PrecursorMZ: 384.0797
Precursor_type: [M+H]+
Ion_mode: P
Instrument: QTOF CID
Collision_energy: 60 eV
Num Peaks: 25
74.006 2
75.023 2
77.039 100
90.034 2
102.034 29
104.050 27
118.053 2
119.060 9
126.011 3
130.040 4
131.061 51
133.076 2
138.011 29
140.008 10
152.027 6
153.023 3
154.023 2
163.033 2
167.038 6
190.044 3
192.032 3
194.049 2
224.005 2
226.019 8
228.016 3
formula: C17H14ClN7S
smiles: Cn1c(SCc2nnnn2-c2ccccc2)nnc1-c1ccccc1Cl
